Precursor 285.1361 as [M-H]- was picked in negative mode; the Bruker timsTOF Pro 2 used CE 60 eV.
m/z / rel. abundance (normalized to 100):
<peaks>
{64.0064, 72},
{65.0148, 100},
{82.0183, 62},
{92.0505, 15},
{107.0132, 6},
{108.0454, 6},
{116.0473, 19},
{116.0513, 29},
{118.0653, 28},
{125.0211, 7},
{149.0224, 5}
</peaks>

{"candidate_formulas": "C15H18N4O2 (+1.4 ppm), C13H23N2O3P (-4.4 ppm), C14H23ClN2O2 (-5.0 ppm); 24 CHNOPSFCl formulas within 10 ppm", "formula": "C15H18N4O2", "fragments": "118.0653 C8H8N-; 116.0513 C8H6N-; 82.0183 C3H2N2O-; 65.0148 C3HN2-; 64.0064 C3N2-", "smiles": "CCOc1cc(C(=O)NCC2CC2c2cccnc2)n[nH]1", "name": "5-ethoxy-N-{[(1R,2R)-2-(pyridin-3-yl)cyclopropyl]methyl}-1H-pyrazole-3-carboxamide"}
